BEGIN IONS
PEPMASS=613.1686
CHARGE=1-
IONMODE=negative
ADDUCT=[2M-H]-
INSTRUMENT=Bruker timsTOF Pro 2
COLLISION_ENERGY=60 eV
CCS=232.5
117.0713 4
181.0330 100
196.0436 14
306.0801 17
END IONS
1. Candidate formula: C15H17NO4S
2. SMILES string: C#CCCC(NS(=O)(=O)c1ccc2c(c1)CCC2)C(=O)O
3. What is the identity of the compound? (2S)-2-(2,3-dihydro-1H-indene-5-sulfonamido)hex-5-ynoic acid
